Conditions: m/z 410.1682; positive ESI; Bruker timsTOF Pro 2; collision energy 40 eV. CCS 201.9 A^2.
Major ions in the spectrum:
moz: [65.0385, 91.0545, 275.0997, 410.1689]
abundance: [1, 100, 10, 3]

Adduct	[M+H]+
Formula	C23H21F2N3O2
Fragments	275.0997 C15H13F2N2O+; 91.0545 C7H7+
Groups	amide, benzene ring, pyridine, morpholine, aryl fluoride
Smiles	O=C(NCc1ccccc1)c1cc(N2CCOC(c3ccc(F)c(F)c3)C2)ccn1
Name	N-benzyl-4-[2-(3,4-difluorophenyl)morpholin-4-yl]pyridine-2-carboxamide
